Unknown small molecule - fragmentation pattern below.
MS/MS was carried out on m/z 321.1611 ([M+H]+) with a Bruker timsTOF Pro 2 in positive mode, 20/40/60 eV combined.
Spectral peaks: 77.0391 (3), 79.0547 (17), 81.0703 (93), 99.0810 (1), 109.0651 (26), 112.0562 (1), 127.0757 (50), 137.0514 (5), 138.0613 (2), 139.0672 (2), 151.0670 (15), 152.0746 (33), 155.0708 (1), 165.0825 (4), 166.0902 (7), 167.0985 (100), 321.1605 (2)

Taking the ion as [M+H]+, the neutral mass is 321.1611 - 1.0073 = 320.1538 Da.
Accurate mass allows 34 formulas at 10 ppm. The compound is C17H21FN2O3 (+0.6 ppm, 8 rings plus double bonds).
Peak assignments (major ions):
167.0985 C9H12FN2+, loss of C8H10O3
152.0746 C8H9FN2+, loss of C9H13O3
127.0757 C7H11O2+, loss of C10H11FN2O
109.0651 C7H9O+, loss of C10H13FN2O2
81.0703 C6H9+, loss of C11H13FN2O3
Substructure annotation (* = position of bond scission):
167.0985 *N1CCN(C)c2cc(F)ccc21
152.0746 *N1CCN(*)c2cc(F)ccc21
127.0757 *C1CCC(C(=O)O)CC1
81.0703 *C1CCC(*)CC1
Taken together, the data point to 4-(6-fluoro-4-methyl-1,2,3,4-tetrahydroquinoxaline-1-carbonyl)cyclohexane-1-carboxylic acid (C17H21FN2O3; CN1CCN(C(=O)C2CCC(C(=O)O)CC2)c2ccc(F)cc21).
